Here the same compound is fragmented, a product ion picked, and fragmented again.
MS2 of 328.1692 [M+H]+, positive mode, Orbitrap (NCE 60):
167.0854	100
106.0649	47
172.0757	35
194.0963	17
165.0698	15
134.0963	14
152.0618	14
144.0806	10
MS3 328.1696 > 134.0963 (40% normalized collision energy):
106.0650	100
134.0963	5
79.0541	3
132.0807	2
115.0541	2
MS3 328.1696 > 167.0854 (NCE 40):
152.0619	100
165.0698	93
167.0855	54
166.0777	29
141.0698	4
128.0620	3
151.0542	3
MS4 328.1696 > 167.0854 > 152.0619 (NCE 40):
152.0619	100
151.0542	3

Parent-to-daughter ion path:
C23H22NO+ -(C14H10O)-> C9H12N+
C23H22NO+ -(C10H11NO)-> C13H11+ -(CH3)-> C12H8+
formula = C23H21NO
smiles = O=C(C(c1ccccc1)c1ccccc1)N1CCCc2ccccc21
